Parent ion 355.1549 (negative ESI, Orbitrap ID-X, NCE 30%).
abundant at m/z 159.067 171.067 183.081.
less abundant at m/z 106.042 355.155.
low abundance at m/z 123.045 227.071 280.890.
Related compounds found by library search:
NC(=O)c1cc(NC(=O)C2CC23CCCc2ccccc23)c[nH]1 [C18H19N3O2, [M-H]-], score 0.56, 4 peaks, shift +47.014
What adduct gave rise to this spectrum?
[M-H]-
What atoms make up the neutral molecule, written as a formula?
C22H20N4O
What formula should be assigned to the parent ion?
C22H19N4O-
MS2 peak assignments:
183.081 C13H11O-; 171.067 C9H7N4-; 159.067 C8H7N4-
To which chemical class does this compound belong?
Diphenylethers
Candidate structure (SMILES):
Nc1ccc2ncnc(NCCc3ccc(Oc4ccccc4)cc3)c2c1
